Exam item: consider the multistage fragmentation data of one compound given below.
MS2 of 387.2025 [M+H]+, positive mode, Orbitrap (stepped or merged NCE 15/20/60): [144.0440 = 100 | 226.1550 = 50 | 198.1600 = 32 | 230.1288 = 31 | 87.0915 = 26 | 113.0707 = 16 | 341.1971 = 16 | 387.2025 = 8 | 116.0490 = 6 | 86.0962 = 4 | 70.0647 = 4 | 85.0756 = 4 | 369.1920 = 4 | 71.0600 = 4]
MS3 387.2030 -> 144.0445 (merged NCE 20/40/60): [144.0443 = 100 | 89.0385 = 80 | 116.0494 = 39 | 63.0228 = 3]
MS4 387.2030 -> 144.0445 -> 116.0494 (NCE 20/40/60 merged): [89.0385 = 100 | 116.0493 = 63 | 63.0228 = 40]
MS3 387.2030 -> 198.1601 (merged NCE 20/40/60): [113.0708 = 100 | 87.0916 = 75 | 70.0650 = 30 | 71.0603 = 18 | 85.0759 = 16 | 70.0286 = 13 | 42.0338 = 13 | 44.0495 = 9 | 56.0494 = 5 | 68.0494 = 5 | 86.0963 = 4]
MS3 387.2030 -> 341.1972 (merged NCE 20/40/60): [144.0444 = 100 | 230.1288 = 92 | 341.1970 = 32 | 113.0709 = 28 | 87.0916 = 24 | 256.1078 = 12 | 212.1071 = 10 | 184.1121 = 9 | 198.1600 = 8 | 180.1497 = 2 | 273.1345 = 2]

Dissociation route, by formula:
C20H27N4O4+ -(C11H21N3O3)-> C9H6NO+ -(CO)-> C8H6N+
C20H27N4O4+ -(C10H7NO3)-> C10H20N3O+
C20H27N4O4+ -(CH2O2)-> C19H25N4O2+
Formula	C20H26N4O4
Smiles	CCC(C)C(NC(=O)N1CCN(C(=O)c2cc3ccccc3[nH]2)CC1)C(=O)O
